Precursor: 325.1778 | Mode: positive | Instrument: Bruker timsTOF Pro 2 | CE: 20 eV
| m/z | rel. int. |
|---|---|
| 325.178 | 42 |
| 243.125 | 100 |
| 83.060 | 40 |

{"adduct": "[M+H]+", "neutral_mass": "324.1699", "candidate_formulas": "C14H29O6P (+1.1 ppm), C14H21FN6O2 (-1.5 ppm), C17H20N6O (+2.0 ppm), C15H30FO2PS (+5.3 ppm), C14H26F2N2O2S (+6.8 ppm); 35 CHNOPSFCl formulas within 10 ppm", "formula": "C17H20N6O", "smiles": "CN1CCN(C(=O)c2n[nH]c3ccccc23)CC1c1nccn1C"}
